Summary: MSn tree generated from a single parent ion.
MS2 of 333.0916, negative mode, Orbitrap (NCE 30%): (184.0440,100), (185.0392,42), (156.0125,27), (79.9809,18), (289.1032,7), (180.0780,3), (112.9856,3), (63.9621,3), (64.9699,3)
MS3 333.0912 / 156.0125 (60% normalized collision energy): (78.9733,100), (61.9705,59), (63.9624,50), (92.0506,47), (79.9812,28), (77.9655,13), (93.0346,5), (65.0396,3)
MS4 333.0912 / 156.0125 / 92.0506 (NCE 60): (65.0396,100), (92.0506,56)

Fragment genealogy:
C16H17N2O4S-, minus C10H11NO2 gives C6H6NO2S-, minus O2S gives C6H6N-
adduct: [M-H]-
formula: C16H18N2O4S
smiles: O=C(O)c1cc(S(=O)(=O)NC(C)c2cccnc2)ccc1CC
